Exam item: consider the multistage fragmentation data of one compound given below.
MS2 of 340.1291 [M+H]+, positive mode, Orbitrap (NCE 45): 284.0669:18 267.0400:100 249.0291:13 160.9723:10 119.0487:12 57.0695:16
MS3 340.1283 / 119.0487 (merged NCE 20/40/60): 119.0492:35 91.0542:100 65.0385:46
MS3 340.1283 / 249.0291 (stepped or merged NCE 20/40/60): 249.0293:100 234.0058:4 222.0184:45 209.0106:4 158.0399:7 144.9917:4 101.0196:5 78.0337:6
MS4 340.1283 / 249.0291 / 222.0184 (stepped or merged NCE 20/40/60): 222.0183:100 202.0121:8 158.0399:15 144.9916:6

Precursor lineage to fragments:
C18H18N3O4+, minus C4H13NO gives C14H5N2O3+, minus CHN gives C13H4NO3+
{"formula": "C18H17N3O4", "smiles": "COC(=O)c1ccc(Cn2nc(C3CC3)n(-c3ccccc3)c2=O)o1"}
